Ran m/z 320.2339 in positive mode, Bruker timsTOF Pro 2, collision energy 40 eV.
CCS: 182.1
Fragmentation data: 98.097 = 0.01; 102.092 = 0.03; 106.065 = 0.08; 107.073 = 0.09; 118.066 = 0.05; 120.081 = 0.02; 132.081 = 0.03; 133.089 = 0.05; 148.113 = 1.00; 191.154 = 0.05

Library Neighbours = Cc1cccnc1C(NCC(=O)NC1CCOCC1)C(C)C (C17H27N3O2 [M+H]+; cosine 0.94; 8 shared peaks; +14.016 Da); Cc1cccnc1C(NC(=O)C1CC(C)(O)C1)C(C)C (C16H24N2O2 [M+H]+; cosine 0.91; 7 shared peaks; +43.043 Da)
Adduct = [M+H]+
Candidate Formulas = C11H29N9S (-0.1 ppm), C18H29N3O2 (+2.0 ppm), C13H30ClN7 (+4.7 ppm), C11H26FN9O (+6.9 ppm), C15H33N3O2S (-8.5 ppm); 10 CHNOPSFCl formulas within 10 ppm
Formula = C18H29N3O2
Smiles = Cc1cccnc1C(NC(C)C(=O)NCC1CCCO1)C(C)C
